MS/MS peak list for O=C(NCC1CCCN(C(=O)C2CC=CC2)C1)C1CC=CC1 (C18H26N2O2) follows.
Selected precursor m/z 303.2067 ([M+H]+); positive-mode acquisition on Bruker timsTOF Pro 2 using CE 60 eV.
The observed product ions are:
Tall, over 30%	98.097 / 67.054
Medium, 5 to 30%	115.123 / 96.081 / 65.039
Short, up to 5%	95.049 / 84.082 / 81.070 / 79.054 / 70.065 / 69.070
Collision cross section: 175.6
